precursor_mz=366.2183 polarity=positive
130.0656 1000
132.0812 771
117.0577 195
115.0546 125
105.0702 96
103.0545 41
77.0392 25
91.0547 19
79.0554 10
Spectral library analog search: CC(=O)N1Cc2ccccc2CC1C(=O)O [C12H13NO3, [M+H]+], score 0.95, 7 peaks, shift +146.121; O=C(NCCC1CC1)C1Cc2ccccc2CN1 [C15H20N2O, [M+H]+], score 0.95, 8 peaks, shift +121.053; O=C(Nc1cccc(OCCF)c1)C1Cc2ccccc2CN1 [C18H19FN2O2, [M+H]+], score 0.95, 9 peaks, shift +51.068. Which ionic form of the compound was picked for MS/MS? [M+H]+. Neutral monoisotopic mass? 365.2103. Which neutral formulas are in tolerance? C22H27N3O2 (+1.9 ppm), C20H26F3N3 (+8.6 ppm), C12H31N9S2 (-9.2 ppm); 35 CHNOPSFCl formulas within 10 ppm. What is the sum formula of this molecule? C22H27N3O2. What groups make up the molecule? amide, secondary amine, benzene ring. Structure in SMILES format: Cc1ccc(NC(=O)C2Cc3ccccc3CN2)cc1NC(=O)C(C)(C)C. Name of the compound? N-[3-(2,2-dimethylpropanamido)-4-methylphenyl]-1,2,3,4-tetrahydroisoquinoline-3-carboxamide. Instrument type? Bruker timsTOF Pro 2. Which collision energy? 60 eV. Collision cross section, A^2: 189.3.
